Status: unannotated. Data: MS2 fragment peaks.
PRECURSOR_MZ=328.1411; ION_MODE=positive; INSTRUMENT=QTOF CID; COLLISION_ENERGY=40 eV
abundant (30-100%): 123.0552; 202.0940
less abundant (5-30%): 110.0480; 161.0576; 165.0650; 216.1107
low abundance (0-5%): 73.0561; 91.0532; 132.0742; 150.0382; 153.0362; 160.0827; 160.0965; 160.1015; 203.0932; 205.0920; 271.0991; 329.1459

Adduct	[M+Na]+
Formula	C16H20FN3O2
Groups	amide, benzene ring, pyrazole, aryl fluoride
Smiles	CCC(CNC(=O)c1cc(C)n(C)n1)Oc1ccccc1F
Name	N-[2-(2-fluorophenoxy)butyl]-1,5-dimethyl-1H-pyrazole-3-carboxamide
